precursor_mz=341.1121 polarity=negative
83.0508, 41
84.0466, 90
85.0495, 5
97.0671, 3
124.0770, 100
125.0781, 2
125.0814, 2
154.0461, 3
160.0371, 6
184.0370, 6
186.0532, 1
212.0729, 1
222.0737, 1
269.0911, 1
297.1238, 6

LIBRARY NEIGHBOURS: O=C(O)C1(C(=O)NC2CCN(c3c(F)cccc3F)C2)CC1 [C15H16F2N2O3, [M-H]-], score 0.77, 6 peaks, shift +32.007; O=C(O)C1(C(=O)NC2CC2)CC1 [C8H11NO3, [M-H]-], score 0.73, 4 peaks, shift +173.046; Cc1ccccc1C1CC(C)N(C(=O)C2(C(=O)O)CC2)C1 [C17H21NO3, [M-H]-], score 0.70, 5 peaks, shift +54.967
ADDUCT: [M-H]-
NEUTRAL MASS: 342.1191
FORMULA: C16H17F3N2O3
FRAGMENTS: 297.1238 C15H16F3N2O-, 160.0371 C7H5F3N-, 124.0770 C7H10NO-, 84.0466 C4H6NO-, 83.0508 C5H7O-
RDBE: 8
GROUPS: carboxylic acid, amide, aniline nitrogen, benzene ring, pyrrolidine, trifluoromethyl
SMILES: O=C(O)C1(C(=O)NC2CCN(c3ccc(C(F)(F)F)cc3)C2)CC1
INSTRUMENT: Bruker timsTOF Pro 2
COLLISION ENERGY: 40 eV
CCS: 185.2
